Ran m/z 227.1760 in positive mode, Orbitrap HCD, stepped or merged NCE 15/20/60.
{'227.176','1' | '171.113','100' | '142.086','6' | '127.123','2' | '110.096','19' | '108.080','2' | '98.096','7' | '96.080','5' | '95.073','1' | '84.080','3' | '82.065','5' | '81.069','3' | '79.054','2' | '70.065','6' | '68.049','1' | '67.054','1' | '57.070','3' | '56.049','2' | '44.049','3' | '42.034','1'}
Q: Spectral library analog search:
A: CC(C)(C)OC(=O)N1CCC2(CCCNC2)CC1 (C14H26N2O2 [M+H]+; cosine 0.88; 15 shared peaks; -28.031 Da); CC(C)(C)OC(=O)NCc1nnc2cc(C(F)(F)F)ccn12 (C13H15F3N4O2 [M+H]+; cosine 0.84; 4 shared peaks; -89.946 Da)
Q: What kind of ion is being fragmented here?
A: [M+H]+
Q: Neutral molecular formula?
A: C12H22N2O2
Q: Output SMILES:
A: CC(C)(C)OC(=O)N1CCCC2(CNC2)C1
Q: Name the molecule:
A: tert-butyl 2,6-diazaspiro[3.5]nonane-6-carboxylate
